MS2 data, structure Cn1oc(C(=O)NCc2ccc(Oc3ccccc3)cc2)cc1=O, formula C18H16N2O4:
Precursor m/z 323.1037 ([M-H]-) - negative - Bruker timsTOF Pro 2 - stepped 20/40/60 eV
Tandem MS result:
masses = np.array([323.104, 98.025, 308.081, 93.035, 280.084, 169.065, 222.095, 97.006, 131.038, 195.081, 224.072, 196.076, 222.089, 96.033, 96.030])
heights = np.array([100, 90, 86, 22, 17, 11, 10, 10, 9, 7, 4, 4, 4, 3, 3])
